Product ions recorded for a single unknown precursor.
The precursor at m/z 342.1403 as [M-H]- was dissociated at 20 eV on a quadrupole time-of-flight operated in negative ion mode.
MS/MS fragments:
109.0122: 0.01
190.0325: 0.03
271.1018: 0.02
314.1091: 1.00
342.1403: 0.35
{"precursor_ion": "C17H20N5OS-", "formula": "C17H21N5OS", "rdbe": "10", "groups": "urea, thioether, benzene ring", "smiles": "CN(Cc1nnc2n1CCC2)C(=O)NC1CCSc2ccccc21", "name": "1-(3,4-dihydro-2H-1-benzothiopyran-4-yl)-3-methyl-3-({5H,6H,7H-pyrrolo[2,1-c][1,2,4]triazol-3-yl}methyl)urea"}
